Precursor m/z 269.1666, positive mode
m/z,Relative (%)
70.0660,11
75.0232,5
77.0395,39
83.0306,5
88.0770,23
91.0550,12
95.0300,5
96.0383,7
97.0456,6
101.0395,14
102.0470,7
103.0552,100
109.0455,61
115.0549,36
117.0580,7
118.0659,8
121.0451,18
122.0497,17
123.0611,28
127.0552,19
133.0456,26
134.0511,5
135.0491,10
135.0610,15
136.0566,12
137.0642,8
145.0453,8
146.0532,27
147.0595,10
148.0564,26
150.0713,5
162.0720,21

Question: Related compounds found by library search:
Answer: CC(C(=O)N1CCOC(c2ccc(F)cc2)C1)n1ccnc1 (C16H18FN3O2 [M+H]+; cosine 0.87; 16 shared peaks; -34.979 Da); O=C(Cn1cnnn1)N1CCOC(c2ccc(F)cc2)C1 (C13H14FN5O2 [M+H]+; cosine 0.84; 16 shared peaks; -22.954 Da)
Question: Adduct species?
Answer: [M+H]+
Question: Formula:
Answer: C14H21FN2O2
Question: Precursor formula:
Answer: C14H22FN2O2+
Question: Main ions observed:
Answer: 148.0564 C9H7FN+; 146.0532 C10H7F+; 133.0456 C9H6F+; 123.0611 C8H8F+; 109.0455 C7H6F+
Question: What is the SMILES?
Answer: OCCN1CCN(CCO)C(c2cccc(F)c2)C1
Question: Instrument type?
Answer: Bruker timsTOF Pro 2
Question: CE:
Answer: 60 eV
Question: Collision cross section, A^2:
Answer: 163.4
